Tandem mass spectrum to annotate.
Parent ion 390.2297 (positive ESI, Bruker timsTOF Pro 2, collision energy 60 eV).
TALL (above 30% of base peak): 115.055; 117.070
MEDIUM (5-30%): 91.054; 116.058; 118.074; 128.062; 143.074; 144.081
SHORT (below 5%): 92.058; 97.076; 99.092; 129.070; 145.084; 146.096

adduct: [M+H]+
formula: C23H27N5O
smiles: O=c1[nH]c(CN2CCN(Cc3cccc4c3CCNC4)CC2)nc2ccccc12
name: 2-({4-[(1,2,3,4-tetrahydroisoquinolin-5-yl)methyl]piperazin-1-yl}methyl)-3,4-dihydroquinazolin-4-one
